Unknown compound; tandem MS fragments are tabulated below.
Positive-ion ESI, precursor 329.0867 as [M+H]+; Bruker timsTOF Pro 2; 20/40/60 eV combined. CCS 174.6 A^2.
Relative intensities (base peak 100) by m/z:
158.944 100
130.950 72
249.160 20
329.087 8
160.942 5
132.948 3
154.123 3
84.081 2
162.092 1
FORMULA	C14H21BrN2O2
SMILES	CC(C)C(=O)NC1CCCN(Cc2ccc(Br)o2)C1
